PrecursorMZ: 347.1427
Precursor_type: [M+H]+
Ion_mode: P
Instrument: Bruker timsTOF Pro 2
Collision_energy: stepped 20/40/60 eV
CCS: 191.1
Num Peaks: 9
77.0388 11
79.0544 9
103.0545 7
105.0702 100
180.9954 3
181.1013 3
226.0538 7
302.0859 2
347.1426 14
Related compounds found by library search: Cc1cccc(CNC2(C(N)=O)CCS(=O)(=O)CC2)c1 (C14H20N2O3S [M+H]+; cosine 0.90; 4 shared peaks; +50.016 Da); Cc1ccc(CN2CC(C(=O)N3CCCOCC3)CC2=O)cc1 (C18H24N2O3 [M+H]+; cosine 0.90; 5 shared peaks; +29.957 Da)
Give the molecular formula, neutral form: C18H22N2O3S
Can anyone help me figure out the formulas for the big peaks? 226.0538 C10H12NO3S+, 105.0702 C8H9+, 103.0545 C8H7+, 79.0544 C6H7+, 77.0388 C6H5+
Assigned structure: CCNS(=O)(=O)c1ccc(CC(=O)NCc2cccc(C)c2)cc1
